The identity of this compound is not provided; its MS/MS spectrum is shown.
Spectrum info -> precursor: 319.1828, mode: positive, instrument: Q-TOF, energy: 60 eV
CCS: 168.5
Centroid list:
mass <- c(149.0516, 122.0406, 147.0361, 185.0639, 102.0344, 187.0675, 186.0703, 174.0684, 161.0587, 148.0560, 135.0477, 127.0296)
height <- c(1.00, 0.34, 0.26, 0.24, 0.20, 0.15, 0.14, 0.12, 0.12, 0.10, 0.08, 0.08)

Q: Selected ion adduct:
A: [M+H]+
Q: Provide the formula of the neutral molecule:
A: C18H23FN2O2
Q: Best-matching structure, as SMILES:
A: C1CC(OCC2CCCCO2)CCN1c1cccc(F)c1C#N
